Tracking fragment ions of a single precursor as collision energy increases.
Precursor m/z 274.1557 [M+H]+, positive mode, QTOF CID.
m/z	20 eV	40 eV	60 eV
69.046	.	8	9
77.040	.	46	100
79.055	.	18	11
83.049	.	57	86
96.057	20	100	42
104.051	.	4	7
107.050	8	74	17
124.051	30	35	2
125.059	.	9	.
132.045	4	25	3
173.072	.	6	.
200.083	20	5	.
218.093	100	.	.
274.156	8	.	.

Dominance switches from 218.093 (C11H12N3O2+) to 77.040 (C6H5+) across the collision energy range.
1. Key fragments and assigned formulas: 218.093 C11H12N3O2+, 200.083 C11H10N3O+, 132.045 C8H6NO+, 124.051 C5H6N3O+, 107.050 C7H7O+, 96.057 C4H6N3+, 79.055 C6H7+, 77.040 C6H5+
2. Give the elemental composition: C15H19N3O2
3. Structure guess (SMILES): CCC(C)n1nccc1NC(=O)COc1ccccc1
